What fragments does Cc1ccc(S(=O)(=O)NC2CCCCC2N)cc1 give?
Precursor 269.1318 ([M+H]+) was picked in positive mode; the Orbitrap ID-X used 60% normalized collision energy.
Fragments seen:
155.0163[130]
139.0222[26]
119.0605[701]
109.0648[393]
98.0964[294]
96.0809[56]
91.0542[757]
81.0698[999]
79.0542[271]
79.0214[29]
65.0386[69]
56.0494[390]
55.0543[26]
53.0386[32]
